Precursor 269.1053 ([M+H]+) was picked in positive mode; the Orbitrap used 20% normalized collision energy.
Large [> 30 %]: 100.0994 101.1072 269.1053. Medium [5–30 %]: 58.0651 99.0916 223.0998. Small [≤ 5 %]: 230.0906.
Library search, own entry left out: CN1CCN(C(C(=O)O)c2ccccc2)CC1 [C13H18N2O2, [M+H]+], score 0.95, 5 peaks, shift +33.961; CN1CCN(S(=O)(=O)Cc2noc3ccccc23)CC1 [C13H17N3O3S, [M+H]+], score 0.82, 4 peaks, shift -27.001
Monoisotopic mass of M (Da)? 268.0979
What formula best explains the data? C13H17ClN2O2
Which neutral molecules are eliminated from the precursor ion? CH2O2 (formic acid (or H2O + CO)) to 223.0998
What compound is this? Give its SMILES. C(C(=O)O)(c1cccc(Cl)c1)N1CCN(C)CC1
